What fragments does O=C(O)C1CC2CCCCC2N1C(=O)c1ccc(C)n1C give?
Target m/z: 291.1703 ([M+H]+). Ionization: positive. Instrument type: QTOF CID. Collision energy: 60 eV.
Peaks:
[77.0398, 6] [78.0350, 2] [93.0585, 4] [94.0662, 24] [122.0607, 100]
CCS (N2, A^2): 166.5
